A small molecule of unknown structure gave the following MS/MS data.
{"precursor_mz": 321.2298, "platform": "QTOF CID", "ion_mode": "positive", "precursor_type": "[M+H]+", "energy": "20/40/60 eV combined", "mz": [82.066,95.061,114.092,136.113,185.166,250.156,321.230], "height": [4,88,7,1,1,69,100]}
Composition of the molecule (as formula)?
C17H28N4O2
Report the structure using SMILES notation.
COC1CC(CN2CCCC2)N(C(=O)CCc2cnn(C)c2)C1
